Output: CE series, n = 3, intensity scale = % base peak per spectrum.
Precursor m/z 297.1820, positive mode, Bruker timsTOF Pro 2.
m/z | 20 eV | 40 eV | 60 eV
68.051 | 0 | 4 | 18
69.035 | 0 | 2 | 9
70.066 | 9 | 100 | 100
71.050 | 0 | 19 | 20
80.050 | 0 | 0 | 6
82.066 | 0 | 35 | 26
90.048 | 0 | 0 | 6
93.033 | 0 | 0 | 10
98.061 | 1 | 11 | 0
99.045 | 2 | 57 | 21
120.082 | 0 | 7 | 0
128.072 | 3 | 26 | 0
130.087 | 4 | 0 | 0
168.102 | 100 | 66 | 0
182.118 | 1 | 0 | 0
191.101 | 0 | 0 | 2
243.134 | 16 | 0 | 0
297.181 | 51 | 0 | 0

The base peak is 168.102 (C9H14NO2+) when the collision energy is low and 70.066 (C4H8N+) when it is high.
What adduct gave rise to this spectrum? [M+H]+
What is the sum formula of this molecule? C15H24N2O4
Structure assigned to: 2-[(cyclopropylmethyl)[3-(oxolane-3-amido)cyclobutyl]amino]acetic acid
Structure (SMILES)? O=C(O)CN(CC1CC1)C1CC(NC(=O)C2CCOC2)C1
